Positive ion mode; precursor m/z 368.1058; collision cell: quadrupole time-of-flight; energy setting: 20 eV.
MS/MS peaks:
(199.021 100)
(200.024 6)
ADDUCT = [M+H]+
NEUTRAL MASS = 367.0980
PRECURSOR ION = C16H16F2N3O5+
FRAGMENTS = 199.021 C9H5F2O3+
FORMULA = C16H15F2N3O5
RDBE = 10
GROUPS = amide; benzene ring; morpholine
SMILES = Cc1noc(C2COCCN2C(=O)c2ccc3c(c2C)OC(F)(F)O3)n1
